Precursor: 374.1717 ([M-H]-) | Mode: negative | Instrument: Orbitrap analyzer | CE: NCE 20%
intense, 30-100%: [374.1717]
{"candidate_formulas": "C15H29F3NO4P (+0.9 ppm), C19H25N3O5 (-1.2 ppm), C13H31Cl2N5O3 (-3.8 ppm), C16H26FN3O6 (-4.2 ppm); 32 CHNOPSFCl formulas within 5 ppm", "formula": "C19H25N3O5", "precursor_ion": "C19H24N3O5-"}
